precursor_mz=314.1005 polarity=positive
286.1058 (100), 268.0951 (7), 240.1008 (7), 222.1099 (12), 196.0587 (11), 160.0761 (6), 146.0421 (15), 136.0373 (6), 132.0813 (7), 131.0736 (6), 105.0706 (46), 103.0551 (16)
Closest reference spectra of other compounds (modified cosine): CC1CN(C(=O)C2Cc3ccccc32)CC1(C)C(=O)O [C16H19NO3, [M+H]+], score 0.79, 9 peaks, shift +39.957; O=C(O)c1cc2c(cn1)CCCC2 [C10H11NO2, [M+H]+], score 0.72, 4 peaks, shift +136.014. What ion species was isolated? [M+H]+. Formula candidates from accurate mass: C15H14F3NO3 (+2.1 ppm), C15H17F2NO2S (-5.1 ppm), C21H12FNO (+9.4 ppm); 53 CHNOPSFCl formulas within 10 ppm. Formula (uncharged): C15H14F3NO3. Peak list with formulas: 286.1058 C14H15F3NO2+, 268.0951 C14H13F3NO+, 196.0587 C7H9F3NO2+, 160.0761 C10H10NO+, 136.0373 C5H5F3N+, 132.0813 C9H10N+. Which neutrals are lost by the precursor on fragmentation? CO (carbon monoxide) to 286.1058, CH2O2 (formic acid (or H2O + CO)) to 268.0951. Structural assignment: O=C(C1Cc2ccccc21)N1CCC(C(=O)O)(C(F)(F)F)C1. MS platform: Bruker timsTOF Pro 2. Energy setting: 40 eV. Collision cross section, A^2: 164.9.
